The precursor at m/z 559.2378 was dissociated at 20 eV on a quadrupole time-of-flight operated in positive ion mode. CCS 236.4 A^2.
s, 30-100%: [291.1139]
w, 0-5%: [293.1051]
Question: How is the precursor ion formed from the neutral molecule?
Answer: [2M+Na]+
Question: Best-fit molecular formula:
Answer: C13H20N2O2S
